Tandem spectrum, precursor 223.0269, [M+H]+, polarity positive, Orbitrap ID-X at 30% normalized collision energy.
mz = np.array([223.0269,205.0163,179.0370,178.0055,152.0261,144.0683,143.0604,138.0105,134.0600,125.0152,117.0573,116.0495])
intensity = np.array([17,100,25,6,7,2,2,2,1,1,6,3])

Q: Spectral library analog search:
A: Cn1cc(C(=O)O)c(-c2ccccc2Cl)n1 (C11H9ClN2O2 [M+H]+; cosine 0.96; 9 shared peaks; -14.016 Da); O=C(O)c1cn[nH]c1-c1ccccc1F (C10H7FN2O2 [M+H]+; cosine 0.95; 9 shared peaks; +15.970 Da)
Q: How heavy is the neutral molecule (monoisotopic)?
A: 222.0196
Q: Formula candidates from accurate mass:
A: C10H7ClN2O2 (+0.1 ppm), C6H5F3N4S (+4.2 ppm), C6H8FN2O4P (-4.3 ppm); 10 CHNOPSFCl formulas within 5 ppm
Q: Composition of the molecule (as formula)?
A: C10H7ClN2O2
Q: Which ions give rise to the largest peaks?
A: 205.0163 C10H6ClN2O+, 179.0370 C9H8ClN2+
Q: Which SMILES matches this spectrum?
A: O=C(O)c1cn[nH]c1-c1ccccc1Cl
